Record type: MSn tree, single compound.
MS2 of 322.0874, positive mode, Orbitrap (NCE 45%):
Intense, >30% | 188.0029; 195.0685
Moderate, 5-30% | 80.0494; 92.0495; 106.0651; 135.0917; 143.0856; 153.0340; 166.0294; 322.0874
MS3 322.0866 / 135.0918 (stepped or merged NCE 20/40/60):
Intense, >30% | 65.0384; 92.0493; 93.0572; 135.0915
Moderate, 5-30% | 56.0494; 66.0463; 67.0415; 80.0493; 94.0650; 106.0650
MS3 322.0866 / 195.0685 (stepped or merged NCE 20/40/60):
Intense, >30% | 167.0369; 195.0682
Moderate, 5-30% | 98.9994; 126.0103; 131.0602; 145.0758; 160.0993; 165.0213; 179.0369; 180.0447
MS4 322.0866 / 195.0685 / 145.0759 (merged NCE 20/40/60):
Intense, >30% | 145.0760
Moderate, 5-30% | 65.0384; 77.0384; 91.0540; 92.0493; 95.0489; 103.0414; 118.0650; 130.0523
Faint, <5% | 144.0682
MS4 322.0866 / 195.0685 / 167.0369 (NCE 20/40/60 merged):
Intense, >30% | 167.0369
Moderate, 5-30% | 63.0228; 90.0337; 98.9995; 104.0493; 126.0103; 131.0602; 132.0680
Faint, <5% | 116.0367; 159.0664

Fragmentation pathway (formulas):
C16H18Cl2N3+, minus C8H7Cl2N gives C8H11N2+
C16H18Cl2N3+, minus C6H6ClN gives C10H12ClN2+, minus CH3Cl gives C9H9N2+
C16H18Cl2N3+, minus C6H6ClN gives C10H12ClN2+, minus C2H4 gives C8H8ClN2+
{"adduct": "[M+H]+", "formula": "C16H17Cl2N3", "smiles": "Clc1cccc(N2CCN(Cc3ccncc3)CC2)c1Cl"}
